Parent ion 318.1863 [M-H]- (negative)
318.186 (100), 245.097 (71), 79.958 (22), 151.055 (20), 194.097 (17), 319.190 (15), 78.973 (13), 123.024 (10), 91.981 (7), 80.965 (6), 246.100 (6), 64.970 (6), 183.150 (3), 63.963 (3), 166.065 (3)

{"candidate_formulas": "C22H25NO (-0.1 ppm), C14H29N3O3S (+1.9 ppm), C15H22FN7 (+4.7 ppm), C16H27F2NO3 (-7.3 ppm); 14 CHNOPSFCl formulas within 10 ppm", "formula": "C14H29N3O3S", "precursor_ion": "C14H28N3O3S-", "rdbe": "2", "name": "2-cyclohexyl-N-{2-[(diethylsulfamoyl)amino]ethyl}acetamide", "smiles": "C(C)N(CC)S(=O)(=O)NCCNC(=O)CC1CCCCC1", "instrument": "Bruker timsTOF Pro 2", "collision_energy": "stepped 20/40/60 eV", "ccs": "179.3"}
